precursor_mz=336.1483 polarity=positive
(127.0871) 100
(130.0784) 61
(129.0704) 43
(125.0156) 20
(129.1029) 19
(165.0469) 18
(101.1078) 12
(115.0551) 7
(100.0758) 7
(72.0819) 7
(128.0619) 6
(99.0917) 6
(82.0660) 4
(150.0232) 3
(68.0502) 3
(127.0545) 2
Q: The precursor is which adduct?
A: [M+H]+
Q: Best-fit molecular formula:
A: C17H22ClN3O2
Q: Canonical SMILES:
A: N1(C(=O)NC2CC(c3ccc(Cl)cc3)C2)CCN(CC)C(=O)C1
Q: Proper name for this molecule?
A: 4-ethyl-3-oxo-N-[(1r,3r)-3-(4-chlorophenyl)cyclobutyl]piperazine-1-carboxamide
Q: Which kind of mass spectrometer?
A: Bruker timsTOF Pro 2
Q: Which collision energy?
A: 40 eV
Q: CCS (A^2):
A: 256.9
